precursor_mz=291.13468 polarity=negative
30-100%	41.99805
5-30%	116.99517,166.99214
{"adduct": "[M-H]-", "candidate_formulas": "C15H20N2O4 (-1.2 ppm), C9H21N6O3P (+2.3 ppm), C8H20N8O2S (-3.5 ppm), C15H23ClF2O (+4.8 ppm); 11 CHNOPSFCl formulas within 5 ppm", "formula": "C15H20N2O4", "fragments": "41.99805 CNO-", "smiles": "CC1CC(NC(=O)NCc2cccc(C(=O)O)c2)C(C)O1", "instrument": "Orbitrap ID-X", "collision_energy": "NCE 60%"}
